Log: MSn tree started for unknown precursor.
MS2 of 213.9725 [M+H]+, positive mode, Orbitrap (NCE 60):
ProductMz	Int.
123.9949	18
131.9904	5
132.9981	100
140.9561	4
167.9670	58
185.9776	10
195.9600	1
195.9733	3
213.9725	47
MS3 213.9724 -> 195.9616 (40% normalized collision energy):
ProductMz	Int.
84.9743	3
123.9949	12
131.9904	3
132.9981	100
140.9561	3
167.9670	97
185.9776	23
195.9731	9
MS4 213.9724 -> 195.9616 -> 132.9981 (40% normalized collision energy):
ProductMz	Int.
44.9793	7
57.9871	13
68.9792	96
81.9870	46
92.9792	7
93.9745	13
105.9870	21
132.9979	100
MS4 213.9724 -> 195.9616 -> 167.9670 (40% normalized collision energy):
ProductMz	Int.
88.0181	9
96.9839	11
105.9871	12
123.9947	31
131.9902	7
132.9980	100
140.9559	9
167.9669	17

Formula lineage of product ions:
C8H5ClNO2S+ -(H2O)-> C8H3ClNOS+ -(CClO)-> C7H3NS+
C8H5ClNO2S+ -(H2O)-> C8H3ClNOS+ -(CO)-> C7H3ClNS+
What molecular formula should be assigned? C8H4ClNO2S. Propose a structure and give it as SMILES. O=C(O)c1csc2cc(Cl)cnc12.
